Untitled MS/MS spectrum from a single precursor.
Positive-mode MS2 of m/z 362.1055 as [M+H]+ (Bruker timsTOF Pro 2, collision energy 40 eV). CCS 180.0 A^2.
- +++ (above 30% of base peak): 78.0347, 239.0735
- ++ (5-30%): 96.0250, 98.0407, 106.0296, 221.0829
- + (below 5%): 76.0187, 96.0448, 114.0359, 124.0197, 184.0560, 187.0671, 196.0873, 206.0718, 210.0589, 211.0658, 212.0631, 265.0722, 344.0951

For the [M+H]+ case the neutral comes to 362.1055 - 1.0073 = 361.0982 Da.
10 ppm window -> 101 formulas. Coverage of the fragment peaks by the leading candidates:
C16H13F2N5O3 -1.2 ppm, 100%
C11H14ClF2N9O +1.2 ppm, 100%
C19H12FN5O2 +2.0 ppm, 100%
Fragment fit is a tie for C19H12FN5O2 and C16H13F2N5O3. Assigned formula C19H12FN5O2 (+2.0 ppm, RDBE 16).
Reading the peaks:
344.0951 C19H11FN5O+, loss of water (H2O)
239.0735 C13H8FN4+, loss of C6H5NO2
212.0631 C12H7FN3+, loss of C7H6N2O2
98.0407 C5H5FN+, loss of C14H8N4O2
96.0250 C5H3FN+, loss of C14H10N4O2
Each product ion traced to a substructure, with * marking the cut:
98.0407 *c1ncccc1F
96.0250 *c1ncccc1F
In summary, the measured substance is O=C(Nc1ccccc1-c1noc(-c2ncccc2F)n1)c1ccccn1, of composition C19H12FN5O2.
